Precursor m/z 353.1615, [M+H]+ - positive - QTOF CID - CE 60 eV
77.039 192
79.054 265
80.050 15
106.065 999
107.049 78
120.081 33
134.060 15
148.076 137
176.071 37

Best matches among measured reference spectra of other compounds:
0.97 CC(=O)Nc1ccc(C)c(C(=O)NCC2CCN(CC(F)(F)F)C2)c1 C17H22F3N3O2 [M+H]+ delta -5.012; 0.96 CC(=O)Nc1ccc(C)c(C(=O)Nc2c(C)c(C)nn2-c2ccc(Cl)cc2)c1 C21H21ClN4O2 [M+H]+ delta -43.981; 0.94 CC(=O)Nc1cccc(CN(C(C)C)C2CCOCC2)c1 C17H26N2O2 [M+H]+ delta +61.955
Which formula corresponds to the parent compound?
C19H20N4O3
Which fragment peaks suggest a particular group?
77.039 = phenyl
Which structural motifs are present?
amide; benzene ring; furan; pyrazole
Annotation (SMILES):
CC(=O)Nc1ccc(C)c(C(=O)Nc2[nH]nc(-c3ccc(C)o3)c2C)c1
What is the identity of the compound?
5-acetamido-2-methyl-N-[4-methyl-3-(5-methylfuran-2-yl)-1H-pyrazol-5-yl]benzamide
